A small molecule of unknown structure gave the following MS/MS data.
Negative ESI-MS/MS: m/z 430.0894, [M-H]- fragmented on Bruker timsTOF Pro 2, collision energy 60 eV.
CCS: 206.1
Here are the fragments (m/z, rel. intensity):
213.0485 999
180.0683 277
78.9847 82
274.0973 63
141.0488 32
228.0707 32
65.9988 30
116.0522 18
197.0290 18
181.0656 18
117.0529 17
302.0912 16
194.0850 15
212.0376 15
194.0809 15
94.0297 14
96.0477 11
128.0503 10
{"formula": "C20H21N3O4S2", "smiles": "CC1Cc2cc(-c3csc(CC(=O)NCc4ccco4)n3)ccc2N1S(C)(=O)=O"}
